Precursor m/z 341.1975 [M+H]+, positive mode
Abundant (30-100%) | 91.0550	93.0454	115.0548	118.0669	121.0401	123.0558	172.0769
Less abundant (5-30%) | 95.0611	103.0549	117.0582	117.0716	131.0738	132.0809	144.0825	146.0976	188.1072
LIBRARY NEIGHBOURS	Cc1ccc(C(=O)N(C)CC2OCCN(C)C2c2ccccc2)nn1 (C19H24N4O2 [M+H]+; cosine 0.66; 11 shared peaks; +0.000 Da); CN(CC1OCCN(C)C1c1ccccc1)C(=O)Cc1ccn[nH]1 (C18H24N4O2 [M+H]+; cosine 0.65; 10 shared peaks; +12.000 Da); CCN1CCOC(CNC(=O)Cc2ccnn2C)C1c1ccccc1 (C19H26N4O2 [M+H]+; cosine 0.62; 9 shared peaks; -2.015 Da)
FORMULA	C19H24N4O2
GROUPS	amide, tertiary amine, benzene ring, morpholine
SMILES	Cc1nnccc1C(=O)N(C)CC1OCCN(C)C1c1ccccc1
INSTRUMENT	Bruker timsTOF Pro 2
COLLISION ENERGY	60 eV
CCS	182.3
